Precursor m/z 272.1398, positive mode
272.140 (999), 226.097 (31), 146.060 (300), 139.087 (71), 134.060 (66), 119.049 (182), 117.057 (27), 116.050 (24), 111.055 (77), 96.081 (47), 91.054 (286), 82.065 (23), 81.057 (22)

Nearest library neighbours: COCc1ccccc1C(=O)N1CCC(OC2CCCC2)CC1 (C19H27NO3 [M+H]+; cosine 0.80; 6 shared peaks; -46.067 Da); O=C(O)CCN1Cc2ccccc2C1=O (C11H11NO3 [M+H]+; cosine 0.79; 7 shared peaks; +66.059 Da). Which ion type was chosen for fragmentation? [M+H-CH3OH]+. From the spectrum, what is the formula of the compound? C16H21N3O3. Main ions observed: 146.060 C9H8NO+, 119.049 C8H7O+, 91.054 C7H7+. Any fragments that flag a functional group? 91.054 = benzyl/tropylium. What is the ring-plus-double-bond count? 8. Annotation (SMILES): O=C(c1ccccc1COC)N1CCC2C(C1)NC(=O)N2C. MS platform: Bruker timsTOF Pro 2. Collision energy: stepped 20/40/60 eV. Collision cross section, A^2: 157.3.
